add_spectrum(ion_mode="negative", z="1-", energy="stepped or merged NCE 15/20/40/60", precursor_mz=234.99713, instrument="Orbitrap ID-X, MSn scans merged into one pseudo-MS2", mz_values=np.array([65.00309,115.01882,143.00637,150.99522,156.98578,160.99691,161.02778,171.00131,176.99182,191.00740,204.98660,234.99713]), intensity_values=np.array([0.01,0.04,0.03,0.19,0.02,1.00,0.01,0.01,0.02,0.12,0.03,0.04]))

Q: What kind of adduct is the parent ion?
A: [M-H]-
Q: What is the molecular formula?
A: C9H7ClF2O3
Q: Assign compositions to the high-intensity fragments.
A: 191.00740 C8H6ClF2O-, 160.99691 C7H4ClF2-, 150.99522 C8H4ClO-
Q: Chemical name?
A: 2-(5-chloro-2-methoxyphenyl)-2,2-difluoroacetic acid
Q: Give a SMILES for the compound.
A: COc1ccc(Cl)cc1C(F)(F)C(=O)O
